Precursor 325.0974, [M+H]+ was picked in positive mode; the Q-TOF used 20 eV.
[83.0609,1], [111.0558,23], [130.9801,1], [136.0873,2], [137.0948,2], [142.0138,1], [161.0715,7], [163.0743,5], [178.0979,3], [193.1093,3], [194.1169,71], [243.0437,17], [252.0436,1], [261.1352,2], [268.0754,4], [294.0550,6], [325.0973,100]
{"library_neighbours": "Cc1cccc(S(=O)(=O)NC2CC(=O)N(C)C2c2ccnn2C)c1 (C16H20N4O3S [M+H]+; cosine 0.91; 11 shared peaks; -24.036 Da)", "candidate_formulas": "C14H17F4O2P (-0.3 ppm), C9H19ClF2N2O6 (+0.5 ppm), C14H12N8S (-1.4 ppm), C13H16N4O4S (+2.8 ppm), C16H13ClN6 (+3.4 ppm); 74 CHNOPSFCl formulas within 10 ppm", "formula": "C13H16N4O4S", "groups": "lactam; sulfonamide; furan; pyrazole", "smiles": "CN1C(=O)CC(NS(=O)(=O)c2ccco2)C1c1ccnn1C"}
